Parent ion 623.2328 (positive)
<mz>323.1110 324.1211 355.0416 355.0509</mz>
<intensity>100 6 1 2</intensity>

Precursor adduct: [2M+Na]+
Write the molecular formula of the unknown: C15H16N4O3
From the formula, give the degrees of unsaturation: 10
Instrument: Bruker timsTOF Pro 2
Collision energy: 40 eV
CCS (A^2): 234.7
